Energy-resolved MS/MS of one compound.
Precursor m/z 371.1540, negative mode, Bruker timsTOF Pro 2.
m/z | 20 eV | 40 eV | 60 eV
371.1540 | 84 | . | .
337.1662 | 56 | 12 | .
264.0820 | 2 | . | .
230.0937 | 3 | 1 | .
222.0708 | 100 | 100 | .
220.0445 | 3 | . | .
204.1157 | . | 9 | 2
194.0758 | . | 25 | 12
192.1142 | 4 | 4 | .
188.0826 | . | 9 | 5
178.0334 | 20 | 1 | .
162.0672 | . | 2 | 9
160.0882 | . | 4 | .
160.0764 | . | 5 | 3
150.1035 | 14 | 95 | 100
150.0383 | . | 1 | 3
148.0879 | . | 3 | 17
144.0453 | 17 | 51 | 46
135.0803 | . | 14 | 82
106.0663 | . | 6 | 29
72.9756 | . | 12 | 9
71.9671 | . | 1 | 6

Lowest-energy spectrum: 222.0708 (C10H12N3OS-) on top. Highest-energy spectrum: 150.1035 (C8H12N3-) on top.
ADDUCT	[M-H]-
FRAGMENTS	222.0708 C10H12N3OS-, 194.0758 C9H12N3S-, 178.0334 C9H8NOS-, 150.1035 C8H12N3-, 148.0879 C8H10N3-, 106.0663 C7H8N-, 72.9756 C2HOS-
FORMULA	C19H24N4O2S
SMILES	Cc1cccc(NC(=O)CSCC(=O)Nc2c3c(nn2C)CCCC3)c1
